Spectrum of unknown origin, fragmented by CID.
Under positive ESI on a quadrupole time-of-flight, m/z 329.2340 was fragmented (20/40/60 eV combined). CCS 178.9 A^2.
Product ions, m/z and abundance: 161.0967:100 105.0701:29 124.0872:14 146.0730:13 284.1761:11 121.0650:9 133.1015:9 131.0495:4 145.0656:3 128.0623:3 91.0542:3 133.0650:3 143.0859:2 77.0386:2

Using [M+H]+, the arithmetic 329.2340 - 1.0073 gives 328.2267 Da for M.
Got 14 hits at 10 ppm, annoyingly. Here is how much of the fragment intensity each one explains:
C11H30ClFN8 +0.4 ppm, 54%
C19H28N4O +1.3 ppm, 99%
C16H29FN4O2 -2.2 ppm, 40%
C17H33N2O2P -3.8 ppm, 34%
C16H32N4OS -9.0 ppm, 32%
Best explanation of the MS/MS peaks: C19H28N4O (+1.3 ppm, RDBE 8).
The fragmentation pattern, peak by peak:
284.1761 C17H22N3O+, loss of dimethylamine or ethylamine (C2H7N)
161.0967 C11H13O+, loss of C8H16N4
146.0730 C8H8N3+, loss of C11H21NO
133.1015 C10H13+, loss of C9H16N4O
124.0872 C6H10N3+, loss of C13H19NO
121.0650 C8H9O+, loss of C11H20N4
105.0701 C8H9+, loss of C11H20N4O
Our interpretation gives N-[2-(dimethylamino)-2-(1-methyl-1H-pyrazol-4-yl)ethyl]-8-methyl-2,3,4,5-tetrahydro-1-benzoxepin-5-amine (C19H28N4O): Cc1ccc2c(c1)OCCCC2NCC(c1cnn(C)c1)N(C)C
